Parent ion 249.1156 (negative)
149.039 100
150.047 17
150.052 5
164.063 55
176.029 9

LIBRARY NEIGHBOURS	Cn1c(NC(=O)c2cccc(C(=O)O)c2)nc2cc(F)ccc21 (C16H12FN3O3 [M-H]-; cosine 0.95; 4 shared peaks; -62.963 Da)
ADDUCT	[M-H]-
FORMULA	C12H15FN4O
SMILES	Fc1ccc2c(c1)nc(NC(=O)C(N)CC)n2C
INSTRUMENT	Bruker timsTOF Pro 2
COLLISION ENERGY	40 eV
CCS	156.7
